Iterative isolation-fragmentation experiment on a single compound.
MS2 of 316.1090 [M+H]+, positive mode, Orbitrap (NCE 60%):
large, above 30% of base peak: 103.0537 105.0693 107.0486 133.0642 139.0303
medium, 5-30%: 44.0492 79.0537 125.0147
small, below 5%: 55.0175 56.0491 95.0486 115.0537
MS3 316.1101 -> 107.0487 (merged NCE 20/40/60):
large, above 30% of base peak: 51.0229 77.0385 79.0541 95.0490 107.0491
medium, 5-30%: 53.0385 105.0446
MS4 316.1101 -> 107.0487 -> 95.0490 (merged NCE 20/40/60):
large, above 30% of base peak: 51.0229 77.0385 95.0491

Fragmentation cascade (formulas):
C18H19ClNO2+ -(C11H12ClNO)-> C7H7O+ -(C)-> C6H7O+
Determine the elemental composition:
C18H18ClNO2
Proposed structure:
O=C(CCc1cccc(Cl)c1)NCC1COc2ccccc21
